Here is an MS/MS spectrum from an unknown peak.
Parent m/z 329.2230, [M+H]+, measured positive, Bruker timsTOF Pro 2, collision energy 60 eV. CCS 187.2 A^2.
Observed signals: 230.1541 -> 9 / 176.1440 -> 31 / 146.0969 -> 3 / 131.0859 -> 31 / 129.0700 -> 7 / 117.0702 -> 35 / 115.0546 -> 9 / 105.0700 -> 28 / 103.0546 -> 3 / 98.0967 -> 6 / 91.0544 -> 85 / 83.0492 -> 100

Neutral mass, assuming [M+H]+: 329.2230 - 1.0073 = 328.2157 Da.
Mass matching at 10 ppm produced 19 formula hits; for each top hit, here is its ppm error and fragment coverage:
C17H29FN2O3 -1.5 ppm, 72%
C20H28N2O2 +2.0 ppm, 97%
C13H25FN8O +6.7 ppm, 96%
Tied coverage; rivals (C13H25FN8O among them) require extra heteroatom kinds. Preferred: C20H28N2O2, +2.0 ppm, RDBE 8.
Observed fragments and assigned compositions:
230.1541 C15H20NO+, loss of C5H9NO
176.1440 C12H18N+, loss of C8H11NO2
131.0859 C10H11+, loss of C10H18N2O2
129.0700 C10H9+, loss of C10H20N2O2
117.0702 C9H9+, loss of C11H20N2O2
115.0546 C9H7+, loss of C11H22N2O2
105.0700 C8H9+, loss of C12H20N2O2
91.0544 C7H7+, loss of C13H22N2O2; benzyl/tropylium
83.0492 C5H7O+, loss of C15H22N2O
Bond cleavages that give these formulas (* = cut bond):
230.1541 *CCC(=O)N1CCCC(c2ccccc2)CC1
176.1440 *N1CCCC(c2ccccc2)CC1
91.0544 *C(*)c1ccccc1
83.0492 *C(=O)C1CC1C
Pretty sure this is CC1CC1C(=O)NCCC(=O)N1CCCC(c2ccccc2)CC1 - formula checks out as C20H28N2O2.
